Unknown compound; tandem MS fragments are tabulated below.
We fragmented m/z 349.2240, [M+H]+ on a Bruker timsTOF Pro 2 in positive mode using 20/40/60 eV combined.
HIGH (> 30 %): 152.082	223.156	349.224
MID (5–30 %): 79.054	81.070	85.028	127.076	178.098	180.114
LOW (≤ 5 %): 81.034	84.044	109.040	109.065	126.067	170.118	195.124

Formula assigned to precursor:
C18H29N4O3+
Proposed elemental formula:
C18H28N4O3
Best-matching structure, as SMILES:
CCOc1cc(C)nc(N2CCN(C(=O)CCC3CCCO3)CC2)n1
